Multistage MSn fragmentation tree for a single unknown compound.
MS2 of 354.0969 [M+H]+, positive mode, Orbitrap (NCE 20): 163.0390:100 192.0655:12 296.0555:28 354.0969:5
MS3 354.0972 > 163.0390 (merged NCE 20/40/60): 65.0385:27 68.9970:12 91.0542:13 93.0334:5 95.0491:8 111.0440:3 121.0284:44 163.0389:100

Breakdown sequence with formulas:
C19H16NO6+ -(C10H9NO3)-> C9H7O3+
What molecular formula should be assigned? C19H15NO6. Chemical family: Phenylpropanoids and polyketides > Coumarins and derivatives > Hydroxycoumarins. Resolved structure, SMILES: CC(=O)CC(c1ccc([N+](=O)[O-])cc1)c1c(O)c2ccccc2oc1=O. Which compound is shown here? Acenocoumarol.
